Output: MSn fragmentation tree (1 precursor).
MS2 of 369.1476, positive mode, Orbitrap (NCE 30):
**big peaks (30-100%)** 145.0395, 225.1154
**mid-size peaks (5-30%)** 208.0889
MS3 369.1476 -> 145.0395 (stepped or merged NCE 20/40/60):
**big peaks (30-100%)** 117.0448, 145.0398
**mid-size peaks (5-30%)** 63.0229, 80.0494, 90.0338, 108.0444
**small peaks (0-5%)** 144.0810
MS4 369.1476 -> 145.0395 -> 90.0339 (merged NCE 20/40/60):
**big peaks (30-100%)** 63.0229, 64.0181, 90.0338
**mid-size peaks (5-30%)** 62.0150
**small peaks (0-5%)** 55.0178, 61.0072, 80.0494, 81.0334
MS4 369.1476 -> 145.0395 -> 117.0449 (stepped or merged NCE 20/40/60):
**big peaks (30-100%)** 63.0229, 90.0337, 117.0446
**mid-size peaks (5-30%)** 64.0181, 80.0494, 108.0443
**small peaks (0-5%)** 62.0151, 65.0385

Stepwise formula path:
C20H22ClN4O+ -(C12H17ClN2)-> C8H5N2O+ -(C2HNO)-> C6H4N+
C20H22ClN4O+ -(C12H17ClN2)-> C8H5N2O+ -(CO)-> C7H5N2+
Q: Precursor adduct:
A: [M+H]+
Q: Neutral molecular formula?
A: C20H21ClN4O
Q: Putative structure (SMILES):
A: Cc1ccc(Cl)cc1N1CCC(CNC(=O)c2c[nH]c3ncccc23)C1
